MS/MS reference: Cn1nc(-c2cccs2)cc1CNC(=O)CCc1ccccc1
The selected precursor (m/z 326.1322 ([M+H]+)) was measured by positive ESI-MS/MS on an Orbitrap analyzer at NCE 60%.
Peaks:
<peaks>
x=91.054 y=4 [C7H7+]
x=104.049 y=2
x=105.070 y=14 [C8H9+]
x=109.011 y=3
x=110.006 y=2
x=117.057 y=3
x=134.018 y=8
x=135.026 y=2
x=136.022 y=10
x=148.022 y=6 [C8H6NS+]
x=149.029 y=2
x=150.037 y=7
x=165.048 y=11 [C8H9N2S+]
x=177.048 y=100 [C9H9N2S+]
</peaks>
